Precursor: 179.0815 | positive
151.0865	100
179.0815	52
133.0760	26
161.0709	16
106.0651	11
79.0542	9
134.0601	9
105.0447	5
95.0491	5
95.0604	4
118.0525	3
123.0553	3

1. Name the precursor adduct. [M+H]+
2. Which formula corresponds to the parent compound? C9H10N2O2
3. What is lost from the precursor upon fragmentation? H2O (water) to 161.0709; CO (carbon monoxide) to 151.0865; CH2O2 (formic acid (or H2O + CO)) to 133.0760
4. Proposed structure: O=C(O)c1ccc2c(n1)CCCN2
5. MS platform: Orbitrap ID-X, MSn scans merged into one pseudo-MS2
6. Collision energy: stepped or merged NCE 20/30/40/45/60
